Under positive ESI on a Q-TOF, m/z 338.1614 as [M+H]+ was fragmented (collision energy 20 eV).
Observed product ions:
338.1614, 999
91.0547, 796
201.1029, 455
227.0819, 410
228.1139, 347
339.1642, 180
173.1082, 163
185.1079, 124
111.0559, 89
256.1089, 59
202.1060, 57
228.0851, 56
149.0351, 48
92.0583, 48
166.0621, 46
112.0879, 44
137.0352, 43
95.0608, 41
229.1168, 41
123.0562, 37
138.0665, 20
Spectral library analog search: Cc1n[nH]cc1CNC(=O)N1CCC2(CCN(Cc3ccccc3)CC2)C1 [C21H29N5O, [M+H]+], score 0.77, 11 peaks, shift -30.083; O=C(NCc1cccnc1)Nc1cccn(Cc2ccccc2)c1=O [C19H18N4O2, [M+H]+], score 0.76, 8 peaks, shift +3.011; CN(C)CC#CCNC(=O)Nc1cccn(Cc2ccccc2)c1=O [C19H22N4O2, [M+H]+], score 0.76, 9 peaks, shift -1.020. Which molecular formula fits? C18H19N5O2. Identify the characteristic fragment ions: 91.0547 = benzyl/tropylium. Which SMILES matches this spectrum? O=C(NCc1ccnn1C)Nc1ccnc(OCc2ccccc2)c1. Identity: 1-[2-(benzyloxy)pyridin-4-yl]-3-[(1-methyl-1H-pyrazol-5-yl)methyl]urea.
